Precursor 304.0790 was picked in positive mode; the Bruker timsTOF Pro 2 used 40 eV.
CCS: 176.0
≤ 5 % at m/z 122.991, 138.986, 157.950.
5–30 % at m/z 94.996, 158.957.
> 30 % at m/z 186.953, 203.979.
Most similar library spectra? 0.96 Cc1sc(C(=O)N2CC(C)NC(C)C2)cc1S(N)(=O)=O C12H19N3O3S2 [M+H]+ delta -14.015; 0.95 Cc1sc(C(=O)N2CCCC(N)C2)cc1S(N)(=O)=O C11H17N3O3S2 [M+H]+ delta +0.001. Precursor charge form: [M+H]+. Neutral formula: C11H17N3O3S2. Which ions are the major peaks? 203.979 C6H6NO3S2+; 186.953 C6H3O3S2+; 94.996 C5H3S+. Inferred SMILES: Cc1sc(C(=O)N(C)C2CCNC2)cc1S(N)(=O)=O.
